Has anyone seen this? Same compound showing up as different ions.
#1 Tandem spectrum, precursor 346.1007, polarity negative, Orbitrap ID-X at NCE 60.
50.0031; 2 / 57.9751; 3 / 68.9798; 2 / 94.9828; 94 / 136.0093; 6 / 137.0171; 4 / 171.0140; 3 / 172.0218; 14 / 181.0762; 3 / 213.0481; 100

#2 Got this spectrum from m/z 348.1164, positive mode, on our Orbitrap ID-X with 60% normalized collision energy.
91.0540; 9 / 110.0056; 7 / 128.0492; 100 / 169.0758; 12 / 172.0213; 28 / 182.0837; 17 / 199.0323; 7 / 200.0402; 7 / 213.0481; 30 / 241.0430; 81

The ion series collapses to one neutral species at 347.1080 from 346.1007 as [M-H]-, 347.1091 from 348.1164 as [M+H]+.
Determine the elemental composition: C20H17N3OS. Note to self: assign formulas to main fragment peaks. from the [M-H]- precursor, 213.0481 C12H9N2S-, 137.0171 C6H5N2S-, 136.0093 C6H4N2S-. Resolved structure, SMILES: Cc1ccccc1NC(=O)c1cc2c(C)nn(-c3ccccc3)c2s1.
